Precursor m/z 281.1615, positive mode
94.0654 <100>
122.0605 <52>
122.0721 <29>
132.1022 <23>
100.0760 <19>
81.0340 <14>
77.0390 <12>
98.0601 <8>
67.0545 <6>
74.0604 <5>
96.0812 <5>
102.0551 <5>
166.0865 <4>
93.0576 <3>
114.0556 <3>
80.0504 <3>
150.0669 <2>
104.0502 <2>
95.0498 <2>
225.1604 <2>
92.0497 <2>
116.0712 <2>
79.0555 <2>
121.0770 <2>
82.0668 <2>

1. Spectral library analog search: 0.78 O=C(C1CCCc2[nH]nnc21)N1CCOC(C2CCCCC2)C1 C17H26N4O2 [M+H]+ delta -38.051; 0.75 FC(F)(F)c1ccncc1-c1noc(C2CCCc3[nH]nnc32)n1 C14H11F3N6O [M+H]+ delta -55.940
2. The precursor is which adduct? [M+H]+
3. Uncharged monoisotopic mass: 280.1535
4. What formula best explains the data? C13H20N4O3
5. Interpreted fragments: 132.1022 C6H14NO2+, 122.0721 C6H8N3+, 122.0605 C7H8NO+, 100.0760 C5H10NO+, 98.0601 C5H8NO+, 94.0654 C6H8N+, 81.0340 C5H5O+, 67.0545 C5H7+
6. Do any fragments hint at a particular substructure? 100.0760 = methylene-morpholinium
7. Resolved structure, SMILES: COCC1CN(C(=O)C2CCCc3[nH]nnc32)CCO1
8. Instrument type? Bruker timsTOF Pro 2
9. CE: 40 eV
10. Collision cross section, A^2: 162.4
